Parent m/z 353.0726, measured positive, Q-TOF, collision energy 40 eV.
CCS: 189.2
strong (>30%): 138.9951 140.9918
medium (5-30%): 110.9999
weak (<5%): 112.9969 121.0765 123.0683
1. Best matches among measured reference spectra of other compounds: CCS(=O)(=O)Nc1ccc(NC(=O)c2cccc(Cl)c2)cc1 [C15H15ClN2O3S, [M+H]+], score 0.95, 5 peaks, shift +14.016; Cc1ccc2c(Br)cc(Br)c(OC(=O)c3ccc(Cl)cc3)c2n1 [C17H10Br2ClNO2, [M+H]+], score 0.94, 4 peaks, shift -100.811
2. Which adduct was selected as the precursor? [M+H]+
3. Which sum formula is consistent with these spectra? C16H17ClN2O3S
4. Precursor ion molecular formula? C16H18ClN2O3S+
5. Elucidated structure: O=S(=O)(CC)Nc1ccc(NC(=O)c2ccc(Cl)cc2)cc1C
